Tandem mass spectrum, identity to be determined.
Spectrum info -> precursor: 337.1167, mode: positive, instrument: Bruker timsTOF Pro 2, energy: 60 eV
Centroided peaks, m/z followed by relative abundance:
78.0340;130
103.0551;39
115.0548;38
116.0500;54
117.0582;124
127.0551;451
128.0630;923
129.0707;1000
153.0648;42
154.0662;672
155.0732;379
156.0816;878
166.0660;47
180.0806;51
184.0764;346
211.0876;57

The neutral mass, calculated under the [M+H]+ assumption, is 337.1167 - 1.0073 = 336.1094 Da.
Elemental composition C17H15F3N2O2 (+2.6 ppm, RDBE 10), picked from 82 formulas within 10 ppm.
How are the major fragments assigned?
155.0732 C11H9N+, loss of C6H7F3NO2
117.0582 C5H8FNO+, loss of C12H8F2NO
103.0551 C5H8FO+, loss of C12H8F2N2O
78.0340 C5H4N+, loss of C12H12F3NO2
Compound: 1-(5-phenylpyridine-3-carbonyl)-3-(trifluoromethyl)pyrrolidin-3-ol. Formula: C17H15F3N2O2. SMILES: O=C(c1cncc(-c2ccccc2)c1)N1CCC(O)(C(F)(F)F)C1.
